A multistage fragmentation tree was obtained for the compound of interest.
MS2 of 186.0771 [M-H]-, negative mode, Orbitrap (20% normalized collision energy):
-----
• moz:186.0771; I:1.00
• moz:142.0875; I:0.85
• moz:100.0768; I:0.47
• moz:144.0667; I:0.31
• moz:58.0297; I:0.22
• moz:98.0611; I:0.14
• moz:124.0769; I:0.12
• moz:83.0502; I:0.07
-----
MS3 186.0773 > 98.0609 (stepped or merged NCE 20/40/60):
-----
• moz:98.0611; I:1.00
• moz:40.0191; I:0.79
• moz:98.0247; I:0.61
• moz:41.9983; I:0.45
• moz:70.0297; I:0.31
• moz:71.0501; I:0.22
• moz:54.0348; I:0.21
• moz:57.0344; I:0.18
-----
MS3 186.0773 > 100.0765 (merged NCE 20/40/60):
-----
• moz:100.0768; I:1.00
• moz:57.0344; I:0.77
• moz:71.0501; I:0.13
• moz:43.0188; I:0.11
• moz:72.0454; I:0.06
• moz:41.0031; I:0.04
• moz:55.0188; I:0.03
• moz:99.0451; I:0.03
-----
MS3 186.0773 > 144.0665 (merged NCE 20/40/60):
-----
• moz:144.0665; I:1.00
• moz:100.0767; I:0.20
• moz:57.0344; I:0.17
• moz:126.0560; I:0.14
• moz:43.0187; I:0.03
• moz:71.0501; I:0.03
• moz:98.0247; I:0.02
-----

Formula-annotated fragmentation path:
C8H12NO4- -(C3H4O3)-> C5H8NO-
C8H12NO4- -(C3H2O3)-> C5H10NO-
C8H12NO4- -(C2H2O)-> C6H10NO3-
1. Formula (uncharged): C8H13NO4
2. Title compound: Alaremycin 2
3. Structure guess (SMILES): CC(=O)NC(C)C(=O)CCC(=O)O
